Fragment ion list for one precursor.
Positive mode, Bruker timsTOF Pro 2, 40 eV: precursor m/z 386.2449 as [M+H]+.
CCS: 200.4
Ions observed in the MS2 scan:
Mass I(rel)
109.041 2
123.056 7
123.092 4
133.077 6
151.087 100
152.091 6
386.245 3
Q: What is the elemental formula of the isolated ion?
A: C22H32N3O3+
Q: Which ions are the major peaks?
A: 151.087 C8H11N2O+, 133.077 C8H9N2+, 123.092 C7H11N2+, 123.056 C6H7N2O+
Q: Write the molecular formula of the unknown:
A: C22H31N3O3
Q: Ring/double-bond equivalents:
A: 9
Q: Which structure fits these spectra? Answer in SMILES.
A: CCOc1ccc(C2(CNC(=O)c3cn(C)nc3C(C)C)CCOCC2)cc1
Q: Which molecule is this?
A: N-{[4-(4-ethoxyphenyl)oxan-4-yl]methyl}-1-methyl-3-(propan-2-yl)-1H-pyrazole-4-carboxamide
